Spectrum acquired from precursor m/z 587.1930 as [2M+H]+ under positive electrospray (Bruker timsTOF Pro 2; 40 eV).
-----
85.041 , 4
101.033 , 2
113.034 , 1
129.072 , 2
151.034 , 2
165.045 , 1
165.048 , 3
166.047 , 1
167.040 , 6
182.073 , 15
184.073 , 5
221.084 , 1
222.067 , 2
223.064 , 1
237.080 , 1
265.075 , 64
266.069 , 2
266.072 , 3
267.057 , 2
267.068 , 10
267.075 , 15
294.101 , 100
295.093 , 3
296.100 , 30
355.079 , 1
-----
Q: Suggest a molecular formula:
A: C14H16ClN3O2
Q: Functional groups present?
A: amide; urea; benzene ring; pyrrolidine; aryl chloride
Q: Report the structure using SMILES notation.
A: O=C1NCC(C(=O)N2CCCC2c2cccc(Cl)c2)N1
